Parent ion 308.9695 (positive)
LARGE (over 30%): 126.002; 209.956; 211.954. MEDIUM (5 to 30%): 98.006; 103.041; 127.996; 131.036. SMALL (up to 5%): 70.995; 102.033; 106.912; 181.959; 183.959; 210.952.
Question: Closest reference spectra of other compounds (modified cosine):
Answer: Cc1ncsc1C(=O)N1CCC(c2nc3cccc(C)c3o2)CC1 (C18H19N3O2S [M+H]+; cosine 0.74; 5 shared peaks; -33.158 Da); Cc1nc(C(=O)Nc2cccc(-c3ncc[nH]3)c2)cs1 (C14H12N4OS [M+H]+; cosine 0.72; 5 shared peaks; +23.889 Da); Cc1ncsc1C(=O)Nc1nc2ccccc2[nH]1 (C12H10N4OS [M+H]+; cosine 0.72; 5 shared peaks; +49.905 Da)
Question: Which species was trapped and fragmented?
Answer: [M+H-CH3OH]+
Question: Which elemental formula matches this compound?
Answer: C13H13BrN2O2S
Question: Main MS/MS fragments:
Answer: 209.956 C8H5BrNO+; 126.002 C5H4NOS+; 98.006 C4H4NS+
Question: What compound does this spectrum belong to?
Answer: N-[3-bromo-2-(methoxymethyl)phenyl]-4-methyl-1,3-thiazole-5-carboxamide
Question: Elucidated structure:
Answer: COCc1c(Br)cccc1NC(=O)c1scnc1C
Question: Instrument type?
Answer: Bruker timsTOF Pro 2
Question: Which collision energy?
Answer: 40 eV
Question: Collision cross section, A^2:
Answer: 154.6
